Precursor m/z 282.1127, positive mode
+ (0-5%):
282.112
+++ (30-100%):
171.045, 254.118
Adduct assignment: [M+H-NH3]+. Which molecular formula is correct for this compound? C17H18N2O3. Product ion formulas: 254.118 C16H16NO2+; 171.045 C11H7O2+. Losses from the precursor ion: CO (carbon monoxide) to 254.118. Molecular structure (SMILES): NC(=O)C1CCCCN1C(=O)c1cccc(-c2ccoc2)c1. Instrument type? Bruker timsTOF Pro 2. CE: 20 eV. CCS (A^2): 164.9.
